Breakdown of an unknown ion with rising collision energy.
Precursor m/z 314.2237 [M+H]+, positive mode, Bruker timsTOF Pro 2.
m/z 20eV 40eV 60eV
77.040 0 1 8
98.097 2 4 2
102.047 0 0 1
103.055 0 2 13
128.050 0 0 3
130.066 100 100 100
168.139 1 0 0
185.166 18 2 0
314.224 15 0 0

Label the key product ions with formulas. 185.166 C10H21N2O+; 130.066 C9H8N+
Top-ranked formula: C19H27N3O
What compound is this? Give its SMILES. c1cc(CNC2CCN(CC3CCOC3)CC2)c2cc[nH]c2c1
